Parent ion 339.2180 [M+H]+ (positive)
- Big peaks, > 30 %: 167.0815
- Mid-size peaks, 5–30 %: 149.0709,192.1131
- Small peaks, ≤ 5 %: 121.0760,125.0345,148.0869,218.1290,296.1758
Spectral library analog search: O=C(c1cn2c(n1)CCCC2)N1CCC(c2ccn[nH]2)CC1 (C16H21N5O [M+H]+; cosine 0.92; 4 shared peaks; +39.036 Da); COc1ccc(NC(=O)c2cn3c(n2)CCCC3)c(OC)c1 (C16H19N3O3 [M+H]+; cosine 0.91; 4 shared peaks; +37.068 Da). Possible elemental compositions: C20H26N4O (+0.2 ppm), C10H24F2N10O (+1.4 ppm), C20H34S2 (+1.6 ppm); 13 CHNOPSFCl formulas within 5 ppm. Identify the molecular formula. C20H26N4O. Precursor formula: C20H27N4O+. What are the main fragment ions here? 192.1131 C10H14N3O+, 149.0709 C8H9N2O+, 148.0869 C8H10N3+. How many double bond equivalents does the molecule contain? 10. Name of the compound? 1-(2,3-DIMETHYLPHENYL)-4-{5H,6H,7H,8H-IMIDAZO[1,2-A]PYRIDINE-2-CARBONYL}PIPERAZINE. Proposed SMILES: Cc1cccc(N2CCN(C(=O)c3cn4c(n3)CCCC4)CC2)c1C. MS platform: Orbitrap ID-X. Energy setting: NCE 60%.
